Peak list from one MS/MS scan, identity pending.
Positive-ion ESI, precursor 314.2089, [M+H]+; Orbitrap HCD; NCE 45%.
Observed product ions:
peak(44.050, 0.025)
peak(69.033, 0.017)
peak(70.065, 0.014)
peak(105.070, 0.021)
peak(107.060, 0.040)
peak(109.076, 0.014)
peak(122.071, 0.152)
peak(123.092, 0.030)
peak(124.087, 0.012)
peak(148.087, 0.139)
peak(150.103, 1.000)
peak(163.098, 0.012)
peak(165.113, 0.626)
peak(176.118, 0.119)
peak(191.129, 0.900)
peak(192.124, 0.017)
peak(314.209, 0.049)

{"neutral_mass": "313.2015", "precursor_ion": "C16H24N7+", "formula": "C16H23N7", "rdbe": "9", "groups": "aniline nitrogen; piperazine; pyrimidine", "smiles": "c1cc(N2CCN(c3cc(C)nc(C)n3)CC2)nnc1N(C)C"}
